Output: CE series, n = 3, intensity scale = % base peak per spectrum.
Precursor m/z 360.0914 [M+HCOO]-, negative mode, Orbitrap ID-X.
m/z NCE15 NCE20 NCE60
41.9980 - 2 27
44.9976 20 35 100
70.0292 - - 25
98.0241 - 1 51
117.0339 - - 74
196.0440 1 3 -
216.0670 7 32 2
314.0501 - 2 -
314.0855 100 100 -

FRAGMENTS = 314.0855 C17H16NO3S-, 216.0670 C12H10NO3-, 98.0241 C4H4NO2-, 70.0292 C3H4NO-, 41.9980 CNO-
FORMULA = C17H17NO3S
SMILES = CC(O)(CNC(=O)c1cc2ccccc2o1)Cc1ccsc1
NAME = N-[2-hydroxy-2-methyl-3-(thiophen-3-yl)propyl]-1-benzofuran-2-carboxamide
